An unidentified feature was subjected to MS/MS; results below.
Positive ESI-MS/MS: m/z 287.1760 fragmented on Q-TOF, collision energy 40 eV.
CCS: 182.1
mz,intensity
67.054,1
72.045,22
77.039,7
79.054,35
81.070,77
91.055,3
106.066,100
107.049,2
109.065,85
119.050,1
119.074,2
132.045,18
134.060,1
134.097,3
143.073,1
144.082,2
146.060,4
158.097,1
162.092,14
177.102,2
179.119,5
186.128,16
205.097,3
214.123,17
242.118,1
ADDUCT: [M+H]+
NEUTRAL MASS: 286.1681
PRECURSOR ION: C17H23N2O2+
FRAGMENTS: 109.065 C7H9O+, 106.066 C7H8N+, 81.070 C6H9+, 79.054 C6H7+, 72.045 C3H6NO+
DIAGNOSTIC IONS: 77.039 = phenyl
FORMULA: C17H22N2O2
RDBE: 8
GROUPS: amide, benzene ring
SMILES: CN(C)C(=O)Cc1ccc(NC(=O)C2C3CCCC32)cc1
NAME: N-{4-[(dimethylcarbamoyl)methyl]phenyl}bicyclo[3.1.0]hexane-6-carboxamide
